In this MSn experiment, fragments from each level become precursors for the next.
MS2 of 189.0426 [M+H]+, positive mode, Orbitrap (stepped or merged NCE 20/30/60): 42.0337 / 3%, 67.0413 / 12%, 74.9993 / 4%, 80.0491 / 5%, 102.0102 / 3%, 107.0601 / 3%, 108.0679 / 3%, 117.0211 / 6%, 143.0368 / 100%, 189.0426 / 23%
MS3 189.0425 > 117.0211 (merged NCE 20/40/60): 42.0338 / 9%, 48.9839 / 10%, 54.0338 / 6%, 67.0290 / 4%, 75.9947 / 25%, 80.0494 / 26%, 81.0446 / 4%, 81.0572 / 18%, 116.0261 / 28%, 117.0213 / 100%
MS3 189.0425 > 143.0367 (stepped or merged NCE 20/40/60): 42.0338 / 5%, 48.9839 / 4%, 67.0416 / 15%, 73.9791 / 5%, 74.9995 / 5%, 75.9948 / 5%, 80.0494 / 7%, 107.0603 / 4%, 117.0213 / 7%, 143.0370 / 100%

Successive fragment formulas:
C7H10ClN2O2+ -(C3H4O2)-> C4H6ClN2+
C7H10ClN2O2+ -(CH2O2)-> C6H8ClN2+
1. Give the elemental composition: C7H9ClN2O2
2. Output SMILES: Cc1c(Cl)cnn1C(C)C(=O)O
